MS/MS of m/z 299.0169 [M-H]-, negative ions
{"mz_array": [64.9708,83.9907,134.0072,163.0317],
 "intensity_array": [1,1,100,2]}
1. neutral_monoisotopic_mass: 300.0238
2. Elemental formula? C11H12N2O4S2
3. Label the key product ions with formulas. 134.0072 C7H4NS-
4. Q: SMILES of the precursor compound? n1cc(S(=O)(=O)N(C)C(C)C(=O)O)cc2sccc12
5. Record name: 2-{N-methylthieno[3,2-b]pyridine-6-sulfonamido}propanoic acid
6. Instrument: Bruker timsTOF Pro 2
7. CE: 60 eV
8. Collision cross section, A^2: 163.4
